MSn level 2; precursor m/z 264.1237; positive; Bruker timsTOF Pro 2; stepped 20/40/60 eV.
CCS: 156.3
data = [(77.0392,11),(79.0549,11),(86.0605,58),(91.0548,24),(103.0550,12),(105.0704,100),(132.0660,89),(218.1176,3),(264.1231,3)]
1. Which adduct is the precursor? [M+H]+
2. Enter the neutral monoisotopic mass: 263.1158
3. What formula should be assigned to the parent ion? C14H18NO4+
4. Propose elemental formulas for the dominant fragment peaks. 132.0660 C5H10NO3+; 105.0704 C8H9+; 103.0550 C8H7+; 91.0548 C7H7+; 86.0605 C4H8NO+
5. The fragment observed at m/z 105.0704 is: C8H9+
6. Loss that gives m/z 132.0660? C9H8O
7. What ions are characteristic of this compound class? 91.0548 = benzyl/tropylium; 77.0392 = phenyl
8. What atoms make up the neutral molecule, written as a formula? C14H17NO4
9. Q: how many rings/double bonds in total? 7
10. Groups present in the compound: carboxylic acid; amide; benzene ring; morpholine
11. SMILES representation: C1OCCN(C(=O)CCc2ccccc2)C1C(=O)O
